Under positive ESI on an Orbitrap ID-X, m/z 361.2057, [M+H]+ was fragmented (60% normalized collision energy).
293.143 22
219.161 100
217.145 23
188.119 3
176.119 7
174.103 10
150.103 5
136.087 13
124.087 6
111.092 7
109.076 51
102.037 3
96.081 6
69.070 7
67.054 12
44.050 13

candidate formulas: C19H28N4OS (+0.1 ppm), C19H34ClO2P (-0.2 ppm), C13H31Cl2FN6 (+3.6 ppm), C17H33N2O2PS (-4.5 ppm), C20H29N2O2P (+4.9 ppm); 27 CHNOPSFCl formulas within 5 ppm
formula: C19H28N4OS
rdbe: 8
smiles: C1CCC(SCC(=O)N2CC3CN(c4ncnc(C)c4C)CC3C2)C1
